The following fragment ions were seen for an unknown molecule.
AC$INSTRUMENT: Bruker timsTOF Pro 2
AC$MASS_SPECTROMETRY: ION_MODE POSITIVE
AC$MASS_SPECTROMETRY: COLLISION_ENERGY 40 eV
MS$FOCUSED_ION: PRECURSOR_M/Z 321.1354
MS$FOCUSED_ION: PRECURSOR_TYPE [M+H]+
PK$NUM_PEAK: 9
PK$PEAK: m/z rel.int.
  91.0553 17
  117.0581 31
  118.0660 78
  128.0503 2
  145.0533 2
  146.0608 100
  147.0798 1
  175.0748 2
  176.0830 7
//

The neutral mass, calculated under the [M+H]+ assumption, is 321.1354 - 1.0073 = 320.1281 Da.
Elemental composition C18H16N4O2 (+2.5 ppm, RDBE 13), picked from 50 formulas within 10 ppm.
Top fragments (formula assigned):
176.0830 C9H10N3O+, loss of C9H7NO
146.0608 C9H8NO+, loss of C9H9N3O
118.0660 C8H8N+, loss of C10H9N3O2
117.0581 C8H7N+, loss of C10H10N3O2
Formula C18H16N4O2 - structure Cn1cnc(-c2ccc(OC(=O)c3cccnc3C3CC3)cc2)n1.
